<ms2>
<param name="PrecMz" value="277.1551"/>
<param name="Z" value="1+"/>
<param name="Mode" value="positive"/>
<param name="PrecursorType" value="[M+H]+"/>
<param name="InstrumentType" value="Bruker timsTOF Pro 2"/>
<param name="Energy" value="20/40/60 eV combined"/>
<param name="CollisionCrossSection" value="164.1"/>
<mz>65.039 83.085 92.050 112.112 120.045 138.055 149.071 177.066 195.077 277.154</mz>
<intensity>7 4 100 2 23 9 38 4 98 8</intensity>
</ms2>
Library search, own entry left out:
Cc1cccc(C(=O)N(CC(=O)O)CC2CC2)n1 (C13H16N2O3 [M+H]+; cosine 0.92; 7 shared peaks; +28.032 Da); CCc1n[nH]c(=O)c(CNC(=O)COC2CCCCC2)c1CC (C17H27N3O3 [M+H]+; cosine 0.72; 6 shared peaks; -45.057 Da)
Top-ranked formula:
C15H20N2O3
Unsaturation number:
7
Suggested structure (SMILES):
Cc1cccc(C(=O)N(CC(=O)O)C2CCCCC2)n1
